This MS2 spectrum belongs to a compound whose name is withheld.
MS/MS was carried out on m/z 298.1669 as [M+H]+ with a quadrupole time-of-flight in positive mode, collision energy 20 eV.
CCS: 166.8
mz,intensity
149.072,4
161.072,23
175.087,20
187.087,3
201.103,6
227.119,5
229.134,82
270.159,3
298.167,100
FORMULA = C16H19N5O
GROUPS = aniline nitrogen; benzene ring; piperidine
SMILES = Cc1ccc2oc(N3CCC(Cn4ccnn4)CC3)nc2c1
